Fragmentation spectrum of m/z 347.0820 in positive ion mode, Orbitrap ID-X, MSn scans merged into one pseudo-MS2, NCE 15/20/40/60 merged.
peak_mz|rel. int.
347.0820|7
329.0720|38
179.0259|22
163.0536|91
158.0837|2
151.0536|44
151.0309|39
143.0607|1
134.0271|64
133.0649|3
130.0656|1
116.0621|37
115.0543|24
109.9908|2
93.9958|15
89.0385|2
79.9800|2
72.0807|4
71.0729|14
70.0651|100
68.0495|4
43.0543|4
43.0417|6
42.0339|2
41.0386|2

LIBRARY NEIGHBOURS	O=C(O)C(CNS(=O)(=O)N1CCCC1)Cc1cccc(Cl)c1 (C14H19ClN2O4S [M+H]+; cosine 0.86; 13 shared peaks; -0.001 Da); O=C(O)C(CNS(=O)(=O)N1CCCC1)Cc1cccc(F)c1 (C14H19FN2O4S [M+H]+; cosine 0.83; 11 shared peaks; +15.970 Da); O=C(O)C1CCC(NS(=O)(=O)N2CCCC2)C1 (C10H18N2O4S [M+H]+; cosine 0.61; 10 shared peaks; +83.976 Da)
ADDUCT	[M+H]+
NEUTRAL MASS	346.0754
FORMULA	C14H19ClN2O4S
DIAGNOSTIC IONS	70.0651 = pyrrolinium (proline/pyrrolidine immonium)
GROUPS	carboxylic acid, sulfonamide, benzene ring, pyrrolidine, aryl chloride
SMILES	O=C(O)C(CNS(=O)(=O)N1CCCC1)Cc1ccc(Cl)cc1
